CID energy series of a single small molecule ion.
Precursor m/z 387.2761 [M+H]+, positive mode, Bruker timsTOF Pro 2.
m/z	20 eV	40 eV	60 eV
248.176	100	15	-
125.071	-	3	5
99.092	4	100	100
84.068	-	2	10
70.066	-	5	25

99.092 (C5H11N2+) becomes the base peak at high energy, while 248.176 (C14H22N3O+) holds that role at low energy.
- Fragment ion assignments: 248.176 C14H22N3O+, 99.092 C5H11N2+, 70.066 C4H8N+
- What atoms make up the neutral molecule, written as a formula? C22H34N4O2
- Which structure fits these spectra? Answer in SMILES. CCc1ccccc1NC(=O)CN1CCN(C(=O)NC2CCC(C)CC2)CC1
- Compound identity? 4-{[(2-ethylphenyl)carbamoyl]methyl}-N-(4-methylcyclohexyl)piperazine-1-carboxamide
